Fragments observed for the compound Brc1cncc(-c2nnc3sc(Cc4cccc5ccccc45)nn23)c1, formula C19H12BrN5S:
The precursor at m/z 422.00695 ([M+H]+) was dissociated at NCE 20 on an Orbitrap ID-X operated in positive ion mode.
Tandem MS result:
141.06928 = 22 / 167.07234 = 3 / 422.00678 = 100
